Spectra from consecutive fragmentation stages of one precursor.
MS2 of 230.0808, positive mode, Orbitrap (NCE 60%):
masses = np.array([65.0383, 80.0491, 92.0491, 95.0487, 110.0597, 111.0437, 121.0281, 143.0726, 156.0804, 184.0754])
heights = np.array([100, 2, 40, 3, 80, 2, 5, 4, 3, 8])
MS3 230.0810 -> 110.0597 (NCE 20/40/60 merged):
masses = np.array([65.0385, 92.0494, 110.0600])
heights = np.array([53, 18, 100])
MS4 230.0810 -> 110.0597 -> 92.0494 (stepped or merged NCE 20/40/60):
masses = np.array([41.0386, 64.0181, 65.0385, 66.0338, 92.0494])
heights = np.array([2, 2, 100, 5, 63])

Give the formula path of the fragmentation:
C13H12NO3+ -(C7H4O2)-> C6H8NO+ -(H2O)-> C6H6N+
adduct	[M+H]+
formula	C13H11NO3
smiles	O=C(O)c1ccc(Oc2ncccc2C)cc1
